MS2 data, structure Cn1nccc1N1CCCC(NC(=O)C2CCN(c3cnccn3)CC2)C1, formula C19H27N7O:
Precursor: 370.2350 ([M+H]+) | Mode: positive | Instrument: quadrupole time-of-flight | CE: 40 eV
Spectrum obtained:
over 30% at m/z 108.0562 [C5H6N3+] 162.1033 [C9H12N3+] 164.1189 [C9H14N3+] 190.0980 [C10H12N3O+].
5 to 30% at m/z 96.0561 [C4H6N3+] 110.0718 [C5H8N3+] 134.0717 [C7H8N3+] 136.0877 [C7H10N3+] 172.0873 [C10H10N3+] 181.1456 [C9H17N4+] 182.1296 370.2355 [C19H28N7O+].
